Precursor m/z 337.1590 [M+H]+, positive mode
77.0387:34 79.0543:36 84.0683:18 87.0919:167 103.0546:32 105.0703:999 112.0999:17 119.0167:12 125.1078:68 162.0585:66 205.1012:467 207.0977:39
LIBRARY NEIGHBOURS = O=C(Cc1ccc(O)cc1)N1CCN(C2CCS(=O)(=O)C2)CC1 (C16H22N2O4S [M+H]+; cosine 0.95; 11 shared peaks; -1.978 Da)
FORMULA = C17H24N2O3S
FRAGMENTS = 125.1078 C7H13N2+; 105.0703 C8H9+; 87.0919 C4H11N2+
GROUPS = amide, sulfone, tertiary amine, benzene ring, piperazine
SMILES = Cc1ccccc1CC(=O)N1CCN(C2CCS(=O)(=O)C2)CC1
NAME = 3-{4-[2-(2-methylphenyl)acetyl]piperazin-1-yl}-1lambda6-thiolane-1,1-dione
INSTRUMENT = Bruker timsTOF Pro 2
COLLISION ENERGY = 40 eV
CCS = 179.4
